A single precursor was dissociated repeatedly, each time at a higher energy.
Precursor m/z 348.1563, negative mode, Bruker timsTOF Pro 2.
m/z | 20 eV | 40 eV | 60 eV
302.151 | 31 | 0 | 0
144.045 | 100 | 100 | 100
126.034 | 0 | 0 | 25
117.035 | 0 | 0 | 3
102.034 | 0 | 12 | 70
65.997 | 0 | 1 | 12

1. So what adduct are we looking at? [M+HCOO]-
2. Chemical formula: C16H21N3O3
3. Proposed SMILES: CC(C)C(CO)NC(=O)NCc1cc(-c2ccccc2)on1
